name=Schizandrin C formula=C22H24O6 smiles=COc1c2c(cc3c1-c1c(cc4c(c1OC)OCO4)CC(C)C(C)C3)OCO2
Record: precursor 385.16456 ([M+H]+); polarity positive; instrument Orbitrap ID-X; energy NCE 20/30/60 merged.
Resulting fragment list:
184.05194 / 6.0 C12H8O2+, 199.07495 / 11.8 C13H11O2+, 212.04688 / 8.2, 227.06998 / 21.4 C14H11O3+, 242.05724 / 14.7 C14H10O4+, 255.06502 / 11.5 C15H11O4+, 257.08041 / 14.0 C15H13O4+, 285.07558 / 46.3 C16H13O5+, 315.08623 / 24.0 C17H15O6+, 325.14362 / 6.4 C20H21O4+, 355.15347 / 19.2 C21H23O5+, 385.16388 / 100.0 C22H25O6+
